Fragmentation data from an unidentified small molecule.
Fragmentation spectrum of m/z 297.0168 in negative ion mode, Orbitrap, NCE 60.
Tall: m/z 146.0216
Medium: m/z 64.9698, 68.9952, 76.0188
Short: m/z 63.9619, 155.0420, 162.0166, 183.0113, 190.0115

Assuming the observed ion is [M-H]-, M is 297.0168 + 1.0073 = 298.0241 Da.
We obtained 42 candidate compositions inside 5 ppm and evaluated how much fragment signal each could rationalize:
C7H3F5N6O2 +1.0 ppm, 93%
C9H9F3N2O4S +1.9 ppm, 98%
C7H14F3O5PS -3.7 ppm, 95%
C8H14ClF3O4S -4.2 ppm, 94%
C9H9F3N2O4S explains m/z 76.0188 as C5H2N-, a fragment for which C7H14F3O5PS has no subformula.
Since C9H9F3N2O4S explains more fragment intensity than any rival, it was chosen (+1.9 ppm, RDBE 5).
Candidate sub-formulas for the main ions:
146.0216 C6H3F3N-, loss of C3H5NO4S
76.0188 C5H2N-, loss of C4H6F3NO4S
68.9952 CF3-, loss of C8H8N2O4S
64.9698 HO2S-, loss of C9H7F3N2O2
Candidate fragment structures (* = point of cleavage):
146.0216 *c1ccc(C(F)(F)F)nc1
76.0188 *c1ccc(*)nc1
68.9952 *C(F)(F)F
Everything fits CN(CC(=O)O)S(=O)(=O)c1ccc(C(F)(F)F)nc1, a C9H9F3N2O4S molecule.
